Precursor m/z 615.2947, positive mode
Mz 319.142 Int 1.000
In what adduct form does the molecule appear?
[2M+Na]+
Write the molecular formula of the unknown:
C18H20N2O2
Instrument:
Bruker timsTOF Pro 2
Energy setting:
20/40/60 eV combined
CCS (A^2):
260.2
